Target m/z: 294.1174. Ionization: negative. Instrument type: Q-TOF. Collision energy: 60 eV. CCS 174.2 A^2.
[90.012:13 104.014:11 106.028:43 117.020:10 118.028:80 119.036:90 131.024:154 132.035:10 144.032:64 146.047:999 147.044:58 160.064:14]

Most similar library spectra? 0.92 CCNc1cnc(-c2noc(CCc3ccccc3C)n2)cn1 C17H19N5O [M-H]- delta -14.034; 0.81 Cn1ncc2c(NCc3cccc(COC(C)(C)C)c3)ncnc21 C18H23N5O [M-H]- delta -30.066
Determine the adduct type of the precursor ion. [M-H]-
What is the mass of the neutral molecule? 295.1245
Elemental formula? C13H15F2N5O
Formula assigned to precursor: C13H14F2N5O-
Rings/DBs: 8
Give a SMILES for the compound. CCNc1cnc(-c2noc(CC3CC(F)(F)C3)n2)cn1
Name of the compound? 5-{5-[(3,3-difluorocyclobutyl)methyl]-1,2,4-oxadiazol-3-yl}-N-ethylpyrazin-2-amine
